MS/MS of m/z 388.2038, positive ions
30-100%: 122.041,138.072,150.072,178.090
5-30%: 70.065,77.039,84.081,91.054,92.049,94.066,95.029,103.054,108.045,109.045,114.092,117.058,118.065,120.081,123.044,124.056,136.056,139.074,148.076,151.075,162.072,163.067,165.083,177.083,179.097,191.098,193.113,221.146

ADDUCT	[M+H]+
FORMULA	C21H26FN3O3
FRAGMENTS	178.090 C10H11FN2+; 150.072 C9H9FN+; 138.072 C8H9FN+; 122.041 C7H5FN+; 70.065 C4H8N+
SMILES	CC(=O)Nc1ccc(OCC(O)CN2CCN(c3ccccc3F)CC2)cc1
INSTRUMENT	Bruker timsTOF Pro 2
COLLISION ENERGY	60 eV
CCS	197.5
